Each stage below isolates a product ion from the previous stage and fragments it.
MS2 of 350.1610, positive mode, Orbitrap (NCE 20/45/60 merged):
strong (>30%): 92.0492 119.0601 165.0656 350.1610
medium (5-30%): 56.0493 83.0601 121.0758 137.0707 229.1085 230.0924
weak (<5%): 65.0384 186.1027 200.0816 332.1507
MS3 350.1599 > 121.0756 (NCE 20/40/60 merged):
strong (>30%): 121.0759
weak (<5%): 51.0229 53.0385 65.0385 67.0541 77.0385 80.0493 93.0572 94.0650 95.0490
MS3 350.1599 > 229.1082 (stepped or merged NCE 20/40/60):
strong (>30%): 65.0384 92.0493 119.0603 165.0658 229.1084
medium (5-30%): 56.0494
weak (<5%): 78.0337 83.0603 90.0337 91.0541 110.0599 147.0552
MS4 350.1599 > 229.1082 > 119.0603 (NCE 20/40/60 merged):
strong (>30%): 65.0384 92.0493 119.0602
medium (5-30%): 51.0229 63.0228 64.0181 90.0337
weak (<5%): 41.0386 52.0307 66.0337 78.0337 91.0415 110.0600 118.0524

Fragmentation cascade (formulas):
C19H20N5O2+ -(C12H11N3O2)-> C7H9N2+
Adduct	[M+H]+
Formula	C19H19N5O2
Smiles	Cc1c(NC(=O)c2cc3c(nn2)CCC3)c(=O)n(-c2ccccc2)n1C
